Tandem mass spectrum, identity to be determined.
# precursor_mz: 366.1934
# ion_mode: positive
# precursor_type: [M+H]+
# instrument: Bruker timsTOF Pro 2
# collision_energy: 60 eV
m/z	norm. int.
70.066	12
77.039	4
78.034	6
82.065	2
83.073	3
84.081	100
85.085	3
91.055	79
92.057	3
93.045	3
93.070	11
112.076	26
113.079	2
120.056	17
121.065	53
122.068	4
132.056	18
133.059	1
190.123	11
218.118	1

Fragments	132.056 C7H6N3+, 121.065 C8H9O+, 120.056 C6H6N3+, 112.076 C6H10NO+, 93.070 C7H9+, 91.055 C7H7+, 84.081 C5H10N+, 70.066 C4H8N+
Diagnostic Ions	91.055 = benzyl/tropylium, 77.039 = phenyl, 70.066 = pyrrolinium (proline/pyrrolidine immonium)
Formula	C20H23N5O2
Groups	amide, secondary amine, benzene ring, pyridine, pyrrolidine
Smiles	O=C(COc1ccccc1CNCc1nnc2ccccn12)N1CCCC1
